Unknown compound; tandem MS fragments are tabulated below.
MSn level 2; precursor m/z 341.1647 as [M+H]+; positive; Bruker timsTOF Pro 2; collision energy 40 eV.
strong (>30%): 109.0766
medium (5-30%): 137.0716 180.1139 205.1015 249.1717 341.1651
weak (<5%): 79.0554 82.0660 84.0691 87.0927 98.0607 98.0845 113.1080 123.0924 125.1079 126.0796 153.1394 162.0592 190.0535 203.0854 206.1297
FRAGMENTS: 249.1717 C13H21N4O+; 205.1015 C8H17N2O2S+; 180.1139 C9H14N3O+; 137.0716 C7H9N2O+; 109.0766 C6H9N2+
FORMULA: C15H24N4O3S
RDBE: 6
GROUPS: amide, tertiary amine, piperazine, pyrazole
SMILES: Cc1cc(C)n(CC(=O)N2CCN(C3CCS(=O)(=O)C3)CC2)n1
NAME: 3-{4-[2-(3,5-dimethyl-1H-pyrazol-1-yl)acetyl]piperazin-1-yl}-1lambda6-thiolane-1,1-dione
